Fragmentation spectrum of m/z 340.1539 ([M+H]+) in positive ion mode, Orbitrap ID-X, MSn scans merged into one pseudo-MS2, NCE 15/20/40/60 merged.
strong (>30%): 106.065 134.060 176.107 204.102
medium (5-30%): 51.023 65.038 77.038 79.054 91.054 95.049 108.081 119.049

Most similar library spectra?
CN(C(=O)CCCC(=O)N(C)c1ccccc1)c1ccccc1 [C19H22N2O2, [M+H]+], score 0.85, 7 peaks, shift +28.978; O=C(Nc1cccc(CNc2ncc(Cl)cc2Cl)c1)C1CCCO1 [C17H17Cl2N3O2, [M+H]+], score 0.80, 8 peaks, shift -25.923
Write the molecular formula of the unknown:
C20H21NO4
What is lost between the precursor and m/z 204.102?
C8H8O2
Which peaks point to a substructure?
77.038 = phenyl
Candidate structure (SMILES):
Cc1ccc(NC(=O)CCCC(=O)OCC(=O)c2ccccc2)cc1
